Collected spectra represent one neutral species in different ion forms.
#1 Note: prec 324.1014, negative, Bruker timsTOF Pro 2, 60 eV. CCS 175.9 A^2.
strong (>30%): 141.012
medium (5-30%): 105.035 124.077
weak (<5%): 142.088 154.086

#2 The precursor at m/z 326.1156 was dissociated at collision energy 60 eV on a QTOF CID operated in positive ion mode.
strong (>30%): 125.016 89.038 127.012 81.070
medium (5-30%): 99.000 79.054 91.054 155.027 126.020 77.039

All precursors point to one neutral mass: 325.1087 from 324.1014 as [M-H]-, 325.1083 from 326.1156 as [M+H]+.
{"formula": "C16H20ClNO4", "fragments": "from the [M+H]+ precursor, 125.016 C7H6Cl+; 99.000 C5H4Cl+; 89.038 C7H5+; 81.070 C6H9+; 79.054 C6H7+", "smiles": "Cc1cc(Cl)ccc1OCC(=O)NC1CCC(C(=O)O)CC1", "name": "4-[2-(4-chloro-2-methylphenoxy)acetamido]cyclohexane-1-carboxylic acid"}
